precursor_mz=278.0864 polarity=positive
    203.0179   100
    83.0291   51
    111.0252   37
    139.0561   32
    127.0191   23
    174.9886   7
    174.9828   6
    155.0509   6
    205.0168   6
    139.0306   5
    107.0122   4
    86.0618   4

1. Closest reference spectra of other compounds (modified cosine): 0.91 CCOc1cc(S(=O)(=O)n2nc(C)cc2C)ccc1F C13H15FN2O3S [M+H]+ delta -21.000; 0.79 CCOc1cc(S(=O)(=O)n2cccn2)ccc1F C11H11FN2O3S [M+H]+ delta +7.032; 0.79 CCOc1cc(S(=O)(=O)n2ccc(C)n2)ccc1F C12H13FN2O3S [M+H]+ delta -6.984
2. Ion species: [M+H]+
3. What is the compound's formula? C11H16FNO4S
4. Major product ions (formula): 203.0179 C8H8FO3S+, 139.0561 C8H8FO+, 139.0306 C3H9NO3S+, 83.0291 C5H4F+
5. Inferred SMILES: CCOc1cc(S(=O)(=O)NCC(C)O)ccc1F
6. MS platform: Bruker timsTOF Pro 2
7. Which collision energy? stepped 20/40/60 eV
8. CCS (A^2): 160.9
